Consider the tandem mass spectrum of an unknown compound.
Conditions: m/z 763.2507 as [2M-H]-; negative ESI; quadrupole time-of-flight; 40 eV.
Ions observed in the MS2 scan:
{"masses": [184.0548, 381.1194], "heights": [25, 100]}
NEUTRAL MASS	382.1275
PRECURSOR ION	C34H39F4N8O4S2-
FRAGMENTS	184.0548 C7H10N3OS-
FORMULA	C17H20F2N4O2S
RDBE	9
GROUPS	urea; benzene ring
SMILES	N(Cc1cccc(C(C)(F)F)c1)C(=O)Nc1nnc(C2CCOCC2)s1
